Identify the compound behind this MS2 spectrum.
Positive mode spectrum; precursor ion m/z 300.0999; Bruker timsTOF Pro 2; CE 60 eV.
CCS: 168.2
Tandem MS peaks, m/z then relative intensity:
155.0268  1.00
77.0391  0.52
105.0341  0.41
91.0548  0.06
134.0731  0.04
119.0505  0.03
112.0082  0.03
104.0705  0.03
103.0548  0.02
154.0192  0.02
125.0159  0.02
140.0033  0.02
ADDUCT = [M+H]+
FORMULA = C14H18ClNO4
SMILES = COc1ccc(CCC(=O)N(C)C(C)C(=O)O)cc1Cl
NAME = 2-[3-(3-chloro-4-methoxyphenyl)-N-methylpropanamido]propanoic acid
